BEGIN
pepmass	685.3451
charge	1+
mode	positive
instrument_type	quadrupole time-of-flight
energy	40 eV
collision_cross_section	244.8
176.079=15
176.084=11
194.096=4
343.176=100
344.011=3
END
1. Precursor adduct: [2M+H]+
2. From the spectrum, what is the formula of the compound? C18H22N4O3
3. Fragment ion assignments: 343.176 C18H23N4O3+
4. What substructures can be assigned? amide, methoxy, benzene ring, pyrrolidine
5. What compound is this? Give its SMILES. c1cc(OC)c(OC)cc1N(C)C(=O)c1ccc(N2CCCC2)nn1
